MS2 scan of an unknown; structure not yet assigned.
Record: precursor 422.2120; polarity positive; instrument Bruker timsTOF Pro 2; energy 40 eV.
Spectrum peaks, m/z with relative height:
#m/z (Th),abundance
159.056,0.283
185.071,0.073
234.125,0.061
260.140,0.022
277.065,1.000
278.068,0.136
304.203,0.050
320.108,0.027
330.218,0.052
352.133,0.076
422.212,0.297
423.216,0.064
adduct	[M+H]+
neutral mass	421.2035
fragments	352.133 C16H22N3O4S+, 330.218 C19H28N3O2+, 304.203 C17H26N3O2+, 234.125 C12H16N3O2+, 185.071 C11H9N2O+, 159.056 C9H7N2O+
formula	C21H31N3O4S
rdbe	8
groups	amide; methoxy; benzene ring; imidazole
smiles	CCC(CC)N(CCOC)C(=O)c1ccc2c(c1)nc(C)n2C1CCS(=O)(=O)C1
